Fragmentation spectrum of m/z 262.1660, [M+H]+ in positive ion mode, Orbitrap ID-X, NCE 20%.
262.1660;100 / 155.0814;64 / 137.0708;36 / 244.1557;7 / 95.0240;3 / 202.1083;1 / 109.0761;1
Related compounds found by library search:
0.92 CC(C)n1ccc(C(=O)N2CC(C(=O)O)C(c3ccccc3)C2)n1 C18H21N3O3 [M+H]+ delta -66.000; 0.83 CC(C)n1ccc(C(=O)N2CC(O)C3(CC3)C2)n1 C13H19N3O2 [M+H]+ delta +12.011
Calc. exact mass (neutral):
261.1590
Assigned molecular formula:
C13H19N5O
Precursor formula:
C13H20N5O+
Peak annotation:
244.1557 C13H18N5+, 137.0708 C7H9N2O+, 95.0240 C4H3N2O+
Best-matching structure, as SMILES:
CCc1nn(C)cc1NC(=O)c1ccn(C(C)C)n1
